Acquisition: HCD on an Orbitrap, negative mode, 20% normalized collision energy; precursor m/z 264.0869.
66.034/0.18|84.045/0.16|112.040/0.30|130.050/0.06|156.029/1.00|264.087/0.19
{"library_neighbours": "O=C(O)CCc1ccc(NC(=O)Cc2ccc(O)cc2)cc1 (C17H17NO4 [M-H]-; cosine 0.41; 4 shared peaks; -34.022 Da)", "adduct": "[M-H]-", "formula": "C13H15NO5", "precursor_ion": "C13H14NO5-", "class": "Organic acids and derivatives / Carboxylic acids and derivatives", "smiles": "O=C(O)C1CC(O)CN1C(=O)OCc1ccccc1"}
